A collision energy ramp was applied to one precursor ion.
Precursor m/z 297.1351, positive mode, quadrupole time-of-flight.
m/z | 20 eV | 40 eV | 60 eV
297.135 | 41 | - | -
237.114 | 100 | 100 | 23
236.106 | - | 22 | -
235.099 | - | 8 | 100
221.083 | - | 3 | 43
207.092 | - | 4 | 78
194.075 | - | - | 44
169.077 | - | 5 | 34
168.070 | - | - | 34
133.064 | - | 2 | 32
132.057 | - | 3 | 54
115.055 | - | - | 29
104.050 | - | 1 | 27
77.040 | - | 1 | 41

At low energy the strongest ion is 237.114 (C14H13N4+), but at high energy 235.099 (C14H11N4+) outgrows it.
- Which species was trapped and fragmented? [M+H]+
- Top-ranked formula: C16H16N4O2
- Suggested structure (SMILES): COC(C(=O)Nc1cnc2[nH]nc(C)c2c1)c1ccccc1
- Compound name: (2R)-2-methoxy-N-{3-methyl-1H-pyrazolo[3,4-b]pyridin-5-yl}-2-phenylacetamide
